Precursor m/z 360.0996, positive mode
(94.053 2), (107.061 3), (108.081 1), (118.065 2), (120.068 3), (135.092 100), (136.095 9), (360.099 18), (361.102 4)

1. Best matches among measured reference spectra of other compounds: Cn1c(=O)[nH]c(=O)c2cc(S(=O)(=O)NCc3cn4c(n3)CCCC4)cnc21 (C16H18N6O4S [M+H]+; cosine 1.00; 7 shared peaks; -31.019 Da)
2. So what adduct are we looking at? [M+H]+
3. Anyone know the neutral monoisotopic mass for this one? 359.0915
4. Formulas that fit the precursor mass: C18H18NO5P (+0.2 ppm), C15H16F3N3O2S (+2.2 ppm), C12H12F3N7O3 (-8.5 ppm); 110 CHNOPSFCl formulas within 10 ppm
5. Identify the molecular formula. C15H16F3N3O2S
6. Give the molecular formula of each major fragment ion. 135.092 C8H11N2+
7. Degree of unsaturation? 8
8. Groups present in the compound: sulfonamide, benzene ring, imidazole, aryl fluoride
9. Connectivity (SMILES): CN(Cc1cn2c(n1)CCCC2)S(=O)(=O)c1ccc(F)c(F)c1F
10. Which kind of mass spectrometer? Bruker timsTOF Pro 2
11. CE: 20/40/60 eV combined
12. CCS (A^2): 177.7
